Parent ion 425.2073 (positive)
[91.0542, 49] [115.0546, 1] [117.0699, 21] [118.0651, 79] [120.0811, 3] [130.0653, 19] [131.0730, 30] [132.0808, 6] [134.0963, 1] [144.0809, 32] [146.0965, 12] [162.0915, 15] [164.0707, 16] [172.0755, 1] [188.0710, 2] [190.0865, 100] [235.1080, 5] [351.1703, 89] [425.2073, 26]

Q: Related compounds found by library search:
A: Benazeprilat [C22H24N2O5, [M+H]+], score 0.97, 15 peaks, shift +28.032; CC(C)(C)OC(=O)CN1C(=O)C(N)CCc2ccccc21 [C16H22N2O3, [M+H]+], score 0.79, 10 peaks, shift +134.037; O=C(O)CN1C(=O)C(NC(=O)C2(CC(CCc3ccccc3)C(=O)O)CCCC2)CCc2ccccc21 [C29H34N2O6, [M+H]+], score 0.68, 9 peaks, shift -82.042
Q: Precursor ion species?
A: [M+H]+
Q: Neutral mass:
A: 424.1998
Q: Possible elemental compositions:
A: C24H28N2O5 (+0.5 ppm), C17H28N8O3S (-1.1 ppm), C19H31F3N2O3S (-1.7 ppm), C11H31Cl2FN10O2 (+1.8 ppm), C25H24N6O (-2.7 ppm); 64 CHNOPSFCl formulas within 5 ppm
Q: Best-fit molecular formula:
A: C24H28N2O5
Q: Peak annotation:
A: 351.1703 C21H23N2O3+; 190.0865 C11H12NO2+; 144.0809 C10H10N+; 131.0730 C9H9N+; 130.0653 C9H8N+; 118.0651 C8H8N+; 117.0699 C9H9+; 91.0542 C7H7+
Q: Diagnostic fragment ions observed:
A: 91.0542 = benzyl/tropylium
Q: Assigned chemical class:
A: Organic acids and derivatives > Carboxylic acids and derivatives > Amino acids, peptides, and analogues
Q: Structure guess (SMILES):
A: c1cccc(CCC(NC2CCc3ccccc3N(CC(=O)O)C2=O)C(=O)OCC)c1
Q: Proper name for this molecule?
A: benazepril
Q: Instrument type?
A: Orbitrap ID-X
Q: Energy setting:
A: merged NCE 20/30/60
